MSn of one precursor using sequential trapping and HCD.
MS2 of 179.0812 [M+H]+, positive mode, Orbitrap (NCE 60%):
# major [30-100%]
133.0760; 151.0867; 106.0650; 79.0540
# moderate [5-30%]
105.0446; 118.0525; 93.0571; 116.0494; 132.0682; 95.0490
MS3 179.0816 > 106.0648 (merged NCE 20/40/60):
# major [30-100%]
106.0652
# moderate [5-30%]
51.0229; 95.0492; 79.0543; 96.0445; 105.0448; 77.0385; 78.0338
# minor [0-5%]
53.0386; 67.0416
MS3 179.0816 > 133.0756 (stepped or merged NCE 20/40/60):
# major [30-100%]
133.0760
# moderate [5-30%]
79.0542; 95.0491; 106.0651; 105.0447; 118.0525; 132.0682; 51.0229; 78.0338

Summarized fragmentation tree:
C9H11N2O2+ -(C2H3NO2)-> C7H8N+
C9H11N2O2+ -(CH2O2)-> C8H9N2+
Q: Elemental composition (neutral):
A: C9H10N2O2
Q: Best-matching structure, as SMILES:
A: O=C(O)c1ccc2c(n1)CCCN2
Q: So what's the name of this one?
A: 5,6,7,8-tetrahydro-1,5-naphthyridine-2-carboxylic acid
